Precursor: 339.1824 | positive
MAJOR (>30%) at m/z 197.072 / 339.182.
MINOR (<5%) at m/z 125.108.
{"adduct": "[M+H]+", "candidate_formulas": "C19H22N4O2 (+2.5 ppm), C19H30OS2 (+3.9 ppm), C18H26O6 (+6.5 ppm), C17H21F3N4 (+9.7 ppm); 38 CHNOPSFCl formulas within 10 ppm", "formula": "C19H22N4O2", "smiles": "CN(CCN1CCCC1=O)C(=O)c1ccc(Nc2ccncc2)cc1", "instrument": "Bruker timsTOF Pro 2", "collision_energy": "20 eV", "ccs": "182.2"}
